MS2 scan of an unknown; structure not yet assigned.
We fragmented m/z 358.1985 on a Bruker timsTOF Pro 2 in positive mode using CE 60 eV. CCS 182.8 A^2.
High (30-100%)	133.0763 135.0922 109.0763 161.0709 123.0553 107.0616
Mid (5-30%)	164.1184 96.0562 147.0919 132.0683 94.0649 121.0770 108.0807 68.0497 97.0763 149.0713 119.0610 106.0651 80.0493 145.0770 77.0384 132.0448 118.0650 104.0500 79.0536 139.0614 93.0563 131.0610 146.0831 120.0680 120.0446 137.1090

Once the [M+H]+ adduct is accounted for, M = 358.1985 - 1.0073 = 357.1912 Da.
Elemental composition C17H23N7O2 (-0.3 ppm, RDBE 10), picked from 40 formulas within 10 ppm.
Fragment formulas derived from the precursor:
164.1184 C9H14N3+, loss of C8H10N4O2
161.0709 C9H9N2O+, loss of C8H15N5O
147.0919 C9H11N2+, loss of C8H13N5O2
135.0922 C8H11N2+, loss of C9H13N5O2
133.0763 C8H9N2+, loss of C9H15N5O2
123.0553 C6H7N2O+, loss of C11H17N5O
109.0763 C6H9N2+, loss of C11H15N5O2
107.0616 C6H7N2+, loss of C11H17N5O2
96.0562 C4H6N3+, loss of C13H18N4O2
Substructures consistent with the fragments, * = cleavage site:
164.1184 *C(c1cnn(C)c1C)N(*)C1CC1
109.0763 *C(*)c1cnn(C)c1C
107.0616 *C(*)c1cnn(C)c1C
96.0562 *Cc1cnnn1C
So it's Cc1c(C2C(C(=O)NCc3cnnn3C)CC(=O)N2C2CC2)cnn1C, which fits C17H23N7O2.
